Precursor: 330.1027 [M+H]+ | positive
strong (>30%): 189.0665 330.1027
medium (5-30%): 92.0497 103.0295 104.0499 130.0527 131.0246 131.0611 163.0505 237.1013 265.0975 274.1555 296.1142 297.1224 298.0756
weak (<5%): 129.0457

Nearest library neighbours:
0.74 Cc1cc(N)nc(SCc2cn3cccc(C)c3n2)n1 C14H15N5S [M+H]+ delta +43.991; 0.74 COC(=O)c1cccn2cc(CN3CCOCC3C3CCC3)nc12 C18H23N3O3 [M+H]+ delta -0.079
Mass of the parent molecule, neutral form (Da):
329.0946
Possible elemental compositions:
C15H15N5O2S (+2.4 ppm), C12H14ClF2N7 (-4.0 ppm), C12H21F2NO3S2 (+7.1 ppm), C10H13F2N9S (-8.6 ppm); 65 CHNOPSFCl formulas within 10 ppm
Assigned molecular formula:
C15H15N5O2S
Structure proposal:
COC(=O)c1cccn2cc(CSc3nc(C)cc(N)n3)nc12
Instrument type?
Bruker timsTOF Pro 2
Energy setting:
stepped 20/40/60 eV
CCS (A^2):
172.1
